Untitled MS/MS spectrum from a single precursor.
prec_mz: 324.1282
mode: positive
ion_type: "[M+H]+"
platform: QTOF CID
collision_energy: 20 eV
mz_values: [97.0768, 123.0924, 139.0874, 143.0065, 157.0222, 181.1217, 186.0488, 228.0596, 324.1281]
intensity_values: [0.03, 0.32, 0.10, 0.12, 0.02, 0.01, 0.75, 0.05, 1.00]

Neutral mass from [M+H]+: 324.1282 - 1.0073 = 323.1209 Da.
formula_candidates=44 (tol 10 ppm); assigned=C16H19ClFN3O; error=+2.6 ppm; rdbe=8
With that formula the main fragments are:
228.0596 C11H12ClFNO+, loss of C5H8N2
186.0488 C9H10ClFN+, loss of C7H10N2O
143.0065 C7H5ClF+, loss of C9H15N3O
139.0874 C7H11N2O+, loss of C9H9ClFN
Parts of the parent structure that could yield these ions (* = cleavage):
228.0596 *C1COCCN1Cc1cc(F)ccc1Cl
186.0488 *CCN(*)Cc1cc(F)ccc1Cl
143.0065 *Cc1cc(F)ccc1Cl
139.0874 *OCC(*)c1c(C)n[nH]c1C
Here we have 4-[(2-chloro-5-fluorophenyl)methyl]-3-(3,5-dimethyl-1H-pyrazol-4-yl)morpholine, C16H19ClFN3O, whose SMILES is Cc1n[nH]c(C)c1C1COCCN1Cc1cc(F)ccc1Cl.
